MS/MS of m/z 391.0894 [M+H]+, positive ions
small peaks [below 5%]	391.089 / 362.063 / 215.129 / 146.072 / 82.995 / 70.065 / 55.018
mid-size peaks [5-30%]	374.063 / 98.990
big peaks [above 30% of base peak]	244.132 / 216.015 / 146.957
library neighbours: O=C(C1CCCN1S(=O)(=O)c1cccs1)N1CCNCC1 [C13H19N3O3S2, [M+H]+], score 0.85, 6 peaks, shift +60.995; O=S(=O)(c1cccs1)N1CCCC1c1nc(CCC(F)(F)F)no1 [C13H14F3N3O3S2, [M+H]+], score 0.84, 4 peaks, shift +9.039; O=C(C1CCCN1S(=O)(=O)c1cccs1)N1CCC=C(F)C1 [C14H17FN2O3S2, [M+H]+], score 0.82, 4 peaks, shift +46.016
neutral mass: 390.0820
formula: C17H18N4O3S2
smiles: NCc1ccc(-c2noc(C3CCCN3S(=O)(=O)c3cccs3)n2)cc1
instrument: Orbitrap ID-X
collision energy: stepped or merged NCE 15/20/60
